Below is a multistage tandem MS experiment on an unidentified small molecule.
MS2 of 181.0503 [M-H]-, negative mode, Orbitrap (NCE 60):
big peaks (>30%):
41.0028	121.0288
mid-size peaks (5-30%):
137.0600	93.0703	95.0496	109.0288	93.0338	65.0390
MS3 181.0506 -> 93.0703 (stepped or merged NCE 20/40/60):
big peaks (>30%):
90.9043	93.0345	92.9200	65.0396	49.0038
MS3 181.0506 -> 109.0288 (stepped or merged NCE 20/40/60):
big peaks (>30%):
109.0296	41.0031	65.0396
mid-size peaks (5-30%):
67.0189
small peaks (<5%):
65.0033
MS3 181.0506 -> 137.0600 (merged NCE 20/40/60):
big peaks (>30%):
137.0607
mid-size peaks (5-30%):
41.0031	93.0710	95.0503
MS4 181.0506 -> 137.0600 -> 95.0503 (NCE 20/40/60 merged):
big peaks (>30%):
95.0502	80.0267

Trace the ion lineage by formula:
C9H9O4- -(C2O4)-> C7H9-
C9H9O4- -(C3H4O2)-> C6H5O2-
C9H9O4- -(CO2)-> C8H9O2- -(C2H2O)-> C6H7O-
FORMULA	C9H10O4
SMILES	O=C(O)CCc1ccc(O)cc1O
